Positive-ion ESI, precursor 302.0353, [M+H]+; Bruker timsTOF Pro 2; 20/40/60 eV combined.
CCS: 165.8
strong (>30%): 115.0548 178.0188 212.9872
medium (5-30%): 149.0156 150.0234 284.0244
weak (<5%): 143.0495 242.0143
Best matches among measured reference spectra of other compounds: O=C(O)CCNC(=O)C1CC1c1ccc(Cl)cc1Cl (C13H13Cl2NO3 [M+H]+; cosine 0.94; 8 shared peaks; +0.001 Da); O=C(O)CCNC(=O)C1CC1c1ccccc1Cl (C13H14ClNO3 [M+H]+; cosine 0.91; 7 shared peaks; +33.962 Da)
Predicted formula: C13H13Cl2NO3
Any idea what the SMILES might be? O=C(O)CCNC(=O)C1CC1c1cccc(Cl)c1Cl
